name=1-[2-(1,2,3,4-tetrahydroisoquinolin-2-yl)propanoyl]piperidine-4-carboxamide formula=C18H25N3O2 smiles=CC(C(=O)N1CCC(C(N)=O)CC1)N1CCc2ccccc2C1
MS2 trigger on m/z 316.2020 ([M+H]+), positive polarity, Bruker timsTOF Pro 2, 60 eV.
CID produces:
**large (30-100%)** 115.0546 [C9H7+] 117.0702 [C9H9+] 160.1127 [C11H14N+]
**medium (5-30%)** 91.0542 [C7H7+] 105.0700 [C8H9+] 119.0860 [C9H11+] 130.0657 [C9H8N+]
